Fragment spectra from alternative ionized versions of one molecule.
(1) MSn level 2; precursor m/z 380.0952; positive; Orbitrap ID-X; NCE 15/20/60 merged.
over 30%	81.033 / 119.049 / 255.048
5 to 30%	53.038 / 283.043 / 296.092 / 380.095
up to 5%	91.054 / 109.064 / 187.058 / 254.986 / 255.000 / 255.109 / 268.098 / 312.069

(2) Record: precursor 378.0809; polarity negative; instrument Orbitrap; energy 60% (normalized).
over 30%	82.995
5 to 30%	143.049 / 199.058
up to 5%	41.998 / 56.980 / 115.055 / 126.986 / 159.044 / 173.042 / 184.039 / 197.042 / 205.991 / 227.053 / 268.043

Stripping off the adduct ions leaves 379.0879 from 380.0952 as [M+H]+; 379.0882 from 378.0809 as [M-H]-.
Elemental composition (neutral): C21H17NO4S
For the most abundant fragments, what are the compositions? from the [M-H]- precursor, 199.058 C13H11S-, 82.995 C4H3S-
Report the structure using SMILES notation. Cc1ccc(C(O)=C2C(=O)C(=O)N(Cc3ccco3)C2c2cccs2)cc1
